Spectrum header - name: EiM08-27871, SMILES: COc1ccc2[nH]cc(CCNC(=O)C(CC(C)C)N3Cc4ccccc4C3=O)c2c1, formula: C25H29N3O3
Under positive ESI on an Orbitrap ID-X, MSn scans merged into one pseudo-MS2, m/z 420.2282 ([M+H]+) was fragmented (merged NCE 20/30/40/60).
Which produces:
strong (>30%): 91.054 146.060 160.076
medium (5-30%): 41.039 65.038 77.038 89.038 90.046 104.049 118.065 119.049 132.044 202.123 230.117
weak (<5%): 117.057 134.060
